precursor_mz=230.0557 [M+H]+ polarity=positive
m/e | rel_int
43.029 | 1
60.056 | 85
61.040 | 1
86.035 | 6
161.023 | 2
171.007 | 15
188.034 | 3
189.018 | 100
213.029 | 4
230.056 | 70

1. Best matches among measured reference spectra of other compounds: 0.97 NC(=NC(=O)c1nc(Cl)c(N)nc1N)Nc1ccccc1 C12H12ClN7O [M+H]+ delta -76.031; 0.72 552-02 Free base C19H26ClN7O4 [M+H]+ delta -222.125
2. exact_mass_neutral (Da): 229.0479
3. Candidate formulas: C9H9F2N3S (-0.4 ppm), C6H8ClN7O (+2.3 ppm), C6H7F4N3O2 (+4.3 ppm); 7 CHNOPSFCl formulas within 5 ppm
4. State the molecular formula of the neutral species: C6H8ClN7O
5. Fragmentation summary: 171.007 C5H4ClN4O+; 86.035 C2H4N3O+; 60.056 CH6N3+
6. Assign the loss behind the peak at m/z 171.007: CH5N3
7. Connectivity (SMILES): NC(N)=NC(=O)c1nc(Cl)c(N)nc1N
8. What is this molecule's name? Amiloride
9. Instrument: Orbitrap ID-X
10. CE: NCE 20
